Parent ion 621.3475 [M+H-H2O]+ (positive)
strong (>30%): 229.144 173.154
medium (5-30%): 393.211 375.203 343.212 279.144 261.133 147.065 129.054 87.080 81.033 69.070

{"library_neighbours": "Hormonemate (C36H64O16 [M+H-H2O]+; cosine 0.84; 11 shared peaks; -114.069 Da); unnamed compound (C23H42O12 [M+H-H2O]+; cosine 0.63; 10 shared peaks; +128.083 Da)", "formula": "C30H54O14", "fragments": "375.203 C18H31O8+, 343.212 C18H31O6+, 261.133 C12H21O6+, 229.144 C12H21O4+, 173.154 C10H21O2+, 129.054 C6H9O3+, 87.080 C5H11O+, 69.070 C5H9+", "smiles": "CCC(C)C(O)C(=O)OC(C(=O)OC(C(=O)OC(C(=O)OCC(O)C(O)C(O)C(O)CO)C(C)CC)C(C)CC)C(C)CC", "instrument": "Orbitrap ID-X", "collision_energy": "NCE 20%"}
